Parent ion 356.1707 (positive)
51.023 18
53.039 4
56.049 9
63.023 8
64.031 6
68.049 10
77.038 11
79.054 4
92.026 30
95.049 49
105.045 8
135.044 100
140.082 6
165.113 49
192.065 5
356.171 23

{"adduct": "[M+H]+", "formula": "C18H21N5O3", "fragments": "165.113 C8H13N4+, 135.044 C8H7O2+, 95.049 C6H7O+", "rdbe": "11", "smiles": "COc1ccccc1C(=O)NCC(=O)N1CCn2c(nnc2C2CC2)C1", "instrument": "Orbitrap ID-X, MSn scans merged into one pseudo-MS2", "collision_energy": "NCE 20/30/40/60 merged"}
